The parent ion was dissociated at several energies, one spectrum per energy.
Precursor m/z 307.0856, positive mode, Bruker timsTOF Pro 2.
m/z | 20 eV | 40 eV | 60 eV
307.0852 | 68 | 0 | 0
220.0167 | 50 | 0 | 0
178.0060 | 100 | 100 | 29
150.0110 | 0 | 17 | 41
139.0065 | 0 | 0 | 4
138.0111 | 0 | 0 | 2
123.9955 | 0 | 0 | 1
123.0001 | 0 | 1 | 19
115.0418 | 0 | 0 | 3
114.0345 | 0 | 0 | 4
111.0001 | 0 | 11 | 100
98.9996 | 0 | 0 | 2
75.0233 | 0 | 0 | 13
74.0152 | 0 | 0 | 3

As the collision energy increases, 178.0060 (C9H5ClNO+) gives way to 111.0001 (C6H4Cl+) as the dominant ion.
1. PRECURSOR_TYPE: [M+H]+
2. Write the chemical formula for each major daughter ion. 220.0167 C11H7ClNO2+; 178.0060 C9H5ClNO+; 150.0110 C8H5ClN+; 111.0001 C6H4Cl+; 75.0233 C6H3+
3. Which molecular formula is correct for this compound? C15H15ClN2O3
4. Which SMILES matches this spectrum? Cc1onc(-c2cccc(Cl)c2)c1C(=O)N1CC(C)(O)C1
